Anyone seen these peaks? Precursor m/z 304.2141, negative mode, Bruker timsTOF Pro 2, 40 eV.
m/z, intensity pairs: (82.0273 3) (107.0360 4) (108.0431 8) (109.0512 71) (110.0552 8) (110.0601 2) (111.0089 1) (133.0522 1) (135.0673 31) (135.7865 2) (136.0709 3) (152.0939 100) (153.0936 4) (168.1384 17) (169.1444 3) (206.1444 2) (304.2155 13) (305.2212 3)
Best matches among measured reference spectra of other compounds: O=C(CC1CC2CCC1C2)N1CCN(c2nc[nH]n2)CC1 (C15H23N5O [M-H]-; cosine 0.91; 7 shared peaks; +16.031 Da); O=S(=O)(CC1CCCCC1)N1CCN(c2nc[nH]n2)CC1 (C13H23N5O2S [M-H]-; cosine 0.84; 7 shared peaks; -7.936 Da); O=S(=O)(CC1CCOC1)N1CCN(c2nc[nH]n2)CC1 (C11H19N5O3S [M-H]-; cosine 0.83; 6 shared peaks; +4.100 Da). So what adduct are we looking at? [M-H]-. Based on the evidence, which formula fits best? C16H27N5O. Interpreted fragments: 152.0939 C6H10N5-; 135.0673 C6H7N4-; 109.0512 C4H5N4-. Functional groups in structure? amide; piperazine. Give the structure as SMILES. CC1CC(C(=O)N2CCN(c3nc[nH]n3)CC2)CC(C)(C)C1.
